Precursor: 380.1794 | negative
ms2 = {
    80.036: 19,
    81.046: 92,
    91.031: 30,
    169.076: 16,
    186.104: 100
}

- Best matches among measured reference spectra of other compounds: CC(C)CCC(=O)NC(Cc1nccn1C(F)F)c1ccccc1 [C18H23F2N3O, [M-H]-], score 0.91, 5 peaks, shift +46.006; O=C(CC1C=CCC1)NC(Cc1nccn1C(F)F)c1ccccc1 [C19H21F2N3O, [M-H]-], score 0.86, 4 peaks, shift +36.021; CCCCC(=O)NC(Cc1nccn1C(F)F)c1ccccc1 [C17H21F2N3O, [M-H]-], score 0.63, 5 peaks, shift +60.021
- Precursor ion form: [M+HCOO]-
- Neutral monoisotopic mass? 335.1809
- Formula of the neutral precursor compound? C18H23F2N3O
- Peak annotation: 186.104 C11H12N3-; 169.076 C11H9N2-; 81.046 C4H5N2-
- Elucidated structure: C(=O)(CC(C)(C)C)NC(Cc1nccn1C(F)F)c1ccccc1
- Instrument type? Bruker timsTOF Pro 2
- Collision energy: 60 eV
- Collision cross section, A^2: 186.2
